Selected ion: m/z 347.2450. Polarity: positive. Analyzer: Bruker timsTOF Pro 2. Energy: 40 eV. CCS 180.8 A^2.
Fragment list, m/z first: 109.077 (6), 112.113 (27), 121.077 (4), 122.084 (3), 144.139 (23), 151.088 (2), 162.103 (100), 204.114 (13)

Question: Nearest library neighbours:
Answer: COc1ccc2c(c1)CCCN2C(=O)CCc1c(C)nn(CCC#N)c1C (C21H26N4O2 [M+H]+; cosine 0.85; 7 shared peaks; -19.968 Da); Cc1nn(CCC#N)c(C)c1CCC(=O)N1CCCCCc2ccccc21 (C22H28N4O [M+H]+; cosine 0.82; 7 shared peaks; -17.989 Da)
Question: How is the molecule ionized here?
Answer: [M+H]+
Question: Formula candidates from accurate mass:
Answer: C19H30N4O2 (+2.4 ppm), C14H30F4N4O (+6.2 ppm), C16H34N4O2S (-7.3 ppm), C14H28F2N8 (-8.0 ppm); 16 CHNOPSFCl formulas within 10 ppm
Question: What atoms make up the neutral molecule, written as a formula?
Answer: C19H30N4O2
Question: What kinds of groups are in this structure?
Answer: amide; methoxy; nitrile; pyrazole
Question: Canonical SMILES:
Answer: COCC1CCCCN(C(=O)CCc2c(C)nn(CCC#N)c2C)C1
